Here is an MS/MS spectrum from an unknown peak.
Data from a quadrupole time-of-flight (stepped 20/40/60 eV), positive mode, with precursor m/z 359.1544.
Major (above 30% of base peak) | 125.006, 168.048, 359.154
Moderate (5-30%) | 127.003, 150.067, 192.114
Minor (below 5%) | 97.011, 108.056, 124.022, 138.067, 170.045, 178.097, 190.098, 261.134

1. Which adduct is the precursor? [M+H]+
2. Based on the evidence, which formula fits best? C18H22N4O2S
3. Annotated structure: C(=O)(c1ccc(C)s1)N1CCOC(c2ccnc(N3CCCC3)n2)C1
4. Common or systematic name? 4-(5-methylthiophene-2-carbonyl)-2-[2-(pyrrolidin-1-yl)pyrimidin-4-yl]morpholine
